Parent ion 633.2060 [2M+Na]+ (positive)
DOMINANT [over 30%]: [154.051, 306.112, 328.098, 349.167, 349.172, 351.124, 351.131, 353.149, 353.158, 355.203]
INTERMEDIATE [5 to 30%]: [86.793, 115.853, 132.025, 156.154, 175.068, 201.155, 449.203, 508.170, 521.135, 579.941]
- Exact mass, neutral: 305.1086
- Molecular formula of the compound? C16H19NO3S
- Write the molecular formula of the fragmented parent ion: C32H38N2NaO6S2+
- What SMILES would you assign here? CCS(=O)(=O)c1ccccc1NCc1ccccc1CO
- Instrument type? Bruker timsTOF Pro 2
- Energy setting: 20/40/60 eV combined
- CCS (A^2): 281.4
